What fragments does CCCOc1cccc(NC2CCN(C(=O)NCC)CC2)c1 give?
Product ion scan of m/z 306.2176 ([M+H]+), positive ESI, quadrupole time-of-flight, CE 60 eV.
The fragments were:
BIG PEAKS, above 30% of base peak:
134.061 [C8H8NO+] / 84.081 [C5H10N+]
MID-SIZE PEAKS, 5-30%:
148.077 [C9H10NO+] / 120.045 [C7H6NO+] / 106.066 [C7H8N+] / 133.054 [C8H7NO+] / 107.074 [C7H9N+] / 93.034 [C6H5O+] / 135.081 [C9H11O+] / 118.066 [C8H8N+] / 162.092 [C10H12NO+] / 122.061 [C7H8NO+]
CCS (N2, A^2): 178.4
